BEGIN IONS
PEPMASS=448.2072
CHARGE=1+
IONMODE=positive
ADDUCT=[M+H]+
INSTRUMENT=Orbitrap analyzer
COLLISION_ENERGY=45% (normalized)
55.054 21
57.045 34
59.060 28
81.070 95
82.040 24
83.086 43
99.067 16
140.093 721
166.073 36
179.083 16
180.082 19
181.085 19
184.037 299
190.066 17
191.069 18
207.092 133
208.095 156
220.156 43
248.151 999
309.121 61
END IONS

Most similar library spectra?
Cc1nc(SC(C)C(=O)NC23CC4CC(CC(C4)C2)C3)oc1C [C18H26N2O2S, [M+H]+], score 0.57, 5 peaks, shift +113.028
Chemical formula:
C21H24F3N7O
Major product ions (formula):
248.151 C12H18N5O+; 207.092 C14H11N2+; 184.037 C9H5F3N+; 140.093 C5H10N5+; 81.070 C6H9+
What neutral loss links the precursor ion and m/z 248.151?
C9H7F3N2
Structure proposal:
C(NC(=O)C1CCCC(Nc2nc(C)nc(NC)n2)C1)c1ccc(C#N)cc1C(F)(F)F
